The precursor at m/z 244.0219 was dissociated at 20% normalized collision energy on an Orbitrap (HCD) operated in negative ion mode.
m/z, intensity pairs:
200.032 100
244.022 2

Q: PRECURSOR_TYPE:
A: [M-H]-
Q: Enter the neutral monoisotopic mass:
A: 245.0300
Q: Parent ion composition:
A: C10H5F3NO3-
Q: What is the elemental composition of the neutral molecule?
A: C10H6F3NO3
Q: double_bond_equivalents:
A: 7
Q: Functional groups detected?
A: carboxylic acid, pyridine, furan, trifluoromethyl
Q: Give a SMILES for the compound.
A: c12nc(C)cc(C(F)(F)F)c1cc(C(=O)O)o2
